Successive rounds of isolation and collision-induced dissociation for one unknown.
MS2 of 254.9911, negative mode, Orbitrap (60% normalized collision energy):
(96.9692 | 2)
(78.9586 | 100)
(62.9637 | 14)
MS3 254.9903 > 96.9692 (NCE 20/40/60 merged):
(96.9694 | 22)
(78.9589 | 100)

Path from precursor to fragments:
C6H8O9P- -(C6H6O5)-> H2O4P-
Precursor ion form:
[M-H]-
Formula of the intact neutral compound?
C6H9O9P
Based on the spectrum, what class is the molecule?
Dihydrofurans / Furanones
Propose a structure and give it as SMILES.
O=C1OC(C(O)CO)C(O)=C1OP(=O)(O)O
Which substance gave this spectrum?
L-Ascorbic acid 2-phosphate
